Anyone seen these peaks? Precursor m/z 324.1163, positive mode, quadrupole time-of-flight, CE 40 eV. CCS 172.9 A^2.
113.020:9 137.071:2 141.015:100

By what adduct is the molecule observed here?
[M+H]+
Which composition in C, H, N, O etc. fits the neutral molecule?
C15H15F2N3O3
Precursor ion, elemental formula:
C15H16F2N3O3+
Formula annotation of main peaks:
141.015 C7H3F2O+; 113.020 C6H3F2+
Contained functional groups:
amide; benzene ring; aryl fluoride
SMILES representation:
O=C(NCc1nnc(C2CCCOC2)o1)c1cccc(F)c1F
What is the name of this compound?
2,3-difluoro-N-{[5-(oxan-3-yl)-1,3,4-oxadiazol-2-yl]methyl}benzamide
